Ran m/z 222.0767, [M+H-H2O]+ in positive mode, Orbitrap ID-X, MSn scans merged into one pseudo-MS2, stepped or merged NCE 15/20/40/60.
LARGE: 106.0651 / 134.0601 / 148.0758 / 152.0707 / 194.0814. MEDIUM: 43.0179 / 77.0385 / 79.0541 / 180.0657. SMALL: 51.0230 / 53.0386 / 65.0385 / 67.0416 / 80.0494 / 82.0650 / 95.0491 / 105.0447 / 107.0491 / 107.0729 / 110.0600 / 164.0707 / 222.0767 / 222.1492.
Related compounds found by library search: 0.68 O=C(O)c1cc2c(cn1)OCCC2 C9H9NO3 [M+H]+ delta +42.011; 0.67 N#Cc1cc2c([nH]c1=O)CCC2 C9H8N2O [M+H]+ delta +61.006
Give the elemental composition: C11H13NO5
What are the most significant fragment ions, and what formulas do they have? 194.0814 C10H12NO3+, 152.0707 C8H10NO2+, 148.0758 C9H10NO+, 134.0601 C8H8NO+, 106.0651 C7H8N+
NEUTRAL_LOSSES: CO (carbon monoxide) to 194.0814
Is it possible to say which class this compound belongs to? Carbonyl compounds
Top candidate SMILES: CC(=O)c1[nH]cc(CCC(=O)O)c1CC(=O)O
